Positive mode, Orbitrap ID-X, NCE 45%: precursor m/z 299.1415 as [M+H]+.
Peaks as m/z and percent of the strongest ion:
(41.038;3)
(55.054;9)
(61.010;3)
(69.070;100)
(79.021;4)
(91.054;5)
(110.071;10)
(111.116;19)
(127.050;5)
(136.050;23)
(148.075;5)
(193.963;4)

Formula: C14H22N2O3S
Smiles: CC1CC(C)CC(c2nc(C3(S(C)(=O)=O)CC3)no2)C1
